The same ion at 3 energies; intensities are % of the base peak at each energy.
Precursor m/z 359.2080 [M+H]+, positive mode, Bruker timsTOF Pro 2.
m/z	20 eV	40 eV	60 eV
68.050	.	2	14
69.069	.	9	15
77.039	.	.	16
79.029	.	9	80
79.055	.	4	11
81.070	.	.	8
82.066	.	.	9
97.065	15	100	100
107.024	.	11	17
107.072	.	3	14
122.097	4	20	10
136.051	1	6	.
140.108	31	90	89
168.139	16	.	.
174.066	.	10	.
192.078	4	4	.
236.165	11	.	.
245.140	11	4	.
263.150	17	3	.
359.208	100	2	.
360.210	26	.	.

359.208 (C19H27N4O3+) rules the low-energy spectrum, and 97.065 (C6H9O+) rules the high-energy one.
fragments: 263.150 C13H19N4O2+, 245.140 C13H17N4O+, 236.165 C14H22NO2+, 168.139 C10H18NO+, 140.108 C8H14NO+, 122.097 C8H12N+, 107.024 C5H3N2O+, 97.065 C6H9O+
formula: C19H26N4O3
smiles: N1(C(=O)C2CC2(C)C)CC(C)(C)OC2(CN(C(=O)c3cnccn3)C2)C1
name: 8-[(1S)-2,2-dimethylcyclopropanecarbonyl]-6,6-dimethyl-2-(pyrazine-2-carbonyl)-5-oxa-2,8-diazaspiro[3.5]nonane
